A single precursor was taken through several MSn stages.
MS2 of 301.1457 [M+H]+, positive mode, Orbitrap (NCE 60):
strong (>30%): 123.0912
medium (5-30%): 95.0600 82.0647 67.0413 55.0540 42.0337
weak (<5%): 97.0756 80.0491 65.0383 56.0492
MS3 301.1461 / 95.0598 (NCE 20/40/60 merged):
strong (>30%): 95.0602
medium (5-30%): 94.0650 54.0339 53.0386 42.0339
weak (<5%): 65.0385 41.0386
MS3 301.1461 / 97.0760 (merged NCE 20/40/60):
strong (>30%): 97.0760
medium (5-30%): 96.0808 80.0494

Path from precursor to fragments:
C16H18FN4O+, minus C11H11FN2O gives C5H7N2+
C16H18FN4O+, minus C11H9FN2O gives C5H9N2+
Based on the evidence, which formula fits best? C16H17FN4O
What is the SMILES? Cc1cc(C)n(C(C)c2nc(-c3ccc(F)c(C)c3)no2)n1
